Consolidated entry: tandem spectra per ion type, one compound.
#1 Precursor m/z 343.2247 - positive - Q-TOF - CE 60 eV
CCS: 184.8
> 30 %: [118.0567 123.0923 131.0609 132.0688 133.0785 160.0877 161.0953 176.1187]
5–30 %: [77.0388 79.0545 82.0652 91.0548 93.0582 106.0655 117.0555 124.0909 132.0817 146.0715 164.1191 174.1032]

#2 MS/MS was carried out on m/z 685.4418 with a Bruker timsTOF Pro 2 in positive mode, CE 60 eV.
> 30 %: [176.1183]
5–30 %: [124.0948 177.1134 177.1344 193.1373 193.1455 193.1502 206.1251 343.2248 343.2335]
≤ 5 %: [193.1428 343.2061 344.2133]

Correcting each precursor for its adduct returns 342.2174 from 343.2247 as [M+H]+; 342.2173 from 685.4418 as [2M+H]+.
{"formula": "C18H26N6O", "fragments": "from the [2M+H]+ precursor, 343.2248 C18H27N6O+; 193.1455 C10H17N4+; 177.1134 C9H13N4+; 176.1183 C10H14N3+", "smiles": "O=C(Cc1c(C)nn(C)c1C)N1CCCC1c1ccc(N(C)C)nn1"}
